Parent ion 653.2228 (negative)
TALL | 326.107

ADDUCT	[2M-H]-
FORMULA	C15H21NO5S
PRECURSOR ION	C30H41N2O10S2-
INSTRUMENT	Bruker timsTOF Pro 2
COLLISION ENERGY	20 eV
CCS	257.2
